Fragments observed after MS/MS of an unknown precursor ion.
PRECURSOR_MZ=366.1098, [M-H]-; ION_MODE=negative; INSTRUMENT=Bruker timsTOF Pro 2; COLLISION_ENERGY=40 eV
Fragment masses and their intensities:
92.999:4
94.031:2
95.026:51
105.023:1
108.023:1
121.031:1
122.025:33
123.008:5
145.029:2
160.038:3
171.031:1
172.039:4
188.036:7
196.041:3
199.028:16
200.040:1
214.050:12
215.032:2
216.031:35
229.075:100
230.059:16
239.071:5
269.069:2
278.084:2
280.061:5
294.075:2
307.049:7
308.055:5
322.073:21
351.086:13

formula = C19H17N3O5
smiles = COc1ccc(Oc2cc(NC(=O)c3ccc(=O)[nH]n3)ccc2OC)cc1
